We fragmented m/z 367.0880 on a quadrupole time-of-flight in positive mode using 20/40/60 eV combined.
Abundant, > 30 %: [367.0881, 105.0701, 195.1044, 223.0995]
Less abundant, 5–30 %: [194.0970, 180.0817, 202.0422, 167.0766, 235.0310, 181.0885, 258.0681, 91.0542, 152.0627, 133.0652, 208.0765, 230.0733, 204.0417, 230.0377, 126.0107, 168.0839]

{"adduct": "[M+H]+", "formula": "C17H19ClN2O3S", "smiles": "c1cc(Cl)c(S(=O)(=O)N(C)C)cc1NC(=O)CCc1ccccc1"}
